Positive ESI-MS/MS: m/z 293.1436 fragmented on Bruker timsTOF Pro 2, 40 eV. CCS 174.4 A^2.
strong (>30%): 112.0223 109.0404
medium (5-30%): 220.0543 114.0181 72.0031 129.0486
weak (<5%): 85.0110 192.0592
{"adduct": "[M+H]+", "neutral_mass": "292.1358", "fragments": "220.0543 C10H10N3OS+, 112.0223 C5H6NS+, 109.0404 C5H5N2O+", "formula": "C14H20N4OS", "rdbe": "7", "groups": "amide, pyrazole, thiazole", "smiles": "Cc1csc(CNC(=O)c2cc(C)n(C(C)(C)C)n2)n1"}
